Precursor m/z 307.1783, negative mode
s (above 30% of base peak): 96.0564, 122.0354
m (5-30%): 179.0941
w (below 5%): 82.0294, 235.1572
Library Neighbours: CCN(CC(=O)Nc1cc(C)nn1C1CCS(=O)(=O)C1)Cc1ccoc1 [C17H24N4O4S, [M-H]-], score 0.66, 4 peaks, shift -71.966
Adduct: [M-H]-
Formula: C15H24N4O3
Smiles: Cc1cc(NC(=O)CN2CCCC2C(=O)O)n(C(C)(C)C)n1
Name: (2R)-1-{[(1-tert-butyl-3-methyl-1H-pyrazol-5-yl)carbamoyl]methyl}pyrrolidine-2-carboxylic acid
Instrument: Bruker timsTOF Pro 2
Collision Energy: 60 eV
Ccs: 178.2
